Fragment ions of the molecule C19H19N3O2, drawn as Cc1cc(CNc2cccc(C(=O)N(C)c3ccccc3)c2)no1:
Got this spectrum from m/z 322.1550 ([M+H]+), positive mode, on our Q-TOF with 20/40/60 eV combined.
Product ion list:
dominant: 215.083
intermediate: 104.051; 106.066; 132.046; 143.062; 144.069; 172.064; 239.119
minor: 77.040; 92.051; 120.045; 134.061; 159.093; 187.088
Collision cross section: 175.2
